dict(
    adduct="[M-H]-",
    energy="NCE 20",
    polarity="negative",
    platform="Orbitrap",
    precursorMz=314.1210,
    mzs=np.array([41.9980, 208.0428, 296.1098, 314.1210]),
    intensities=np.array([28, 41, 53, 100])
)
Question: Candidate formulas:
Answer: C13H21F4NOS (+0.9 ppm), C18H21NO2S (-3.2 ppm), C18H18FNO3 (+3.8 ppm); 22 CHNOPSFCl formulas within 5 ppm
Question: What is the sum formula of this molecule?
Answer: C18H21NO2S
Question: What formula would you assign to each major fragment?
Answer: 296.1098 C18H18NOS-, 208.0428 C10H10NO2S-, 41.9980 CNO-
Question: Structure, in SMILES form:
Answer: Cc1cccc(CC(=O)NCC2(O)CCCc3sccc32)c1
Question: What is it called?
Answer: N-[(4-hydroxy-4,5,6,7-tetrahydro-1-benzothiophen-4-yl)methyl]-2-(3-methylphenyl)acetamide
